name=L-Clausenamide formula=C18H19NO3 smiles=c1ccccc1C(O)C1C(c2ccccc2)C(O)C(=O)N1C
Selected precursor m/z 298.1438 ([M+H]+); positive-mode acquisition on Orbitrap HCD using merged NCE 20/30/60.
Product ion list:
79.0539   932 [C6H7+], 91.0539   353 [C7H7+], 107.0490   591 [C7H7O+], 115.0539   273 [C9H7+], 174.0914   924 [C11H12NO+], 205.1014   518 [C16H13+], 280.1338   714 [C18H18NO2+], 298.1443   1000 [C18H20NO3+]
